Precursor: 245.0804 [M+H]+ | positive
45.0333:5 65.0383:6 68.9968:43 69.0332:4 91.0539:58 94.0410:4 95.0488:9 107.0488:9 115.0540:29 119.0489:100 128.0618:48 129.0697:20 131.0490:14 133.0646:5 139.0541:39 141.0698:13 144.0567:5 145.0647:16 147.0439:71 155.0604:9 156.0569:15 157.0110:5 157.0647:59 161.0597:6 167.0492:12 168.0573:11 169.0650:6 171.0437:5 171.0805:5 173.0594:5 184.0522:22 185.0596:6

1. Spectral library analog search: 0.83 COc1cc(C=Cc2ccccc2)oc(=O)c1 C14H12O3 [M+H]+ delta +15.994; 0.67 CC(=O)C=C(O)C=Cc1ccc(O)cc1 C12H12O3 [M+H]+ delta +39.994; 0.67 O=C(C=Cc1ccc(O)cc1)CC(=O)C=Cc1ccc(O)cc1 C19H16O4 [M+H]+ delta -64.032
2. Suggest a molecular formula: C14H12O4
3. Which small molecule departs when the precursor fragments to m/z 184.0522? C2H5O2
4. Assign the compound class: Phenylpropanoids and polyketides / Kavalactones
5. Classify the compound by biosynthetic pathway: Shikimates and Phenylpropanoids > Styrylpyrones > Kavalactones and derivatives
6. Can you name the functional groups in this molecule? phenol; methoxy; benzene ring
7. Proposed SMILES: c1(C=Cc2cc(OC)cc(=O)o2)ccc(O)cc1
8. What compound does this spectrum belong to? 6-[2-(4-Hydroxyphenyl)ethenyl]-4-methoxypyran-2-one
9. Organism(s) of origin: Alpinia roxburghii, Alpinia blepharocalyx
10. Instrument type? Orbitrap ID-X
11. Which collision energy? NCE 60%
